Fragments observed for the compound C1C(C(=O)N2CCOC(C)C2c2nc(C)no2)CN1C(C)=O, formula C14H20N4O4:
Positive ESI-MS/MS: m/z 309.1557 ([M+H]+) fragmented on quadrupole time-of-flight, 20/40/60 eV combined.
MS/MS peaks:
m/e = 84.046; 100.077; 112.077; 126.056; 154.087; 166.087; 196.109; 206.093; 210.088; 238.120; 268.130; 309.157
Rel. Int. = 117; 439; 150; 165; 215; 294; 999; 238; 111; 120; 327; 573
Collision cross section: 169.9
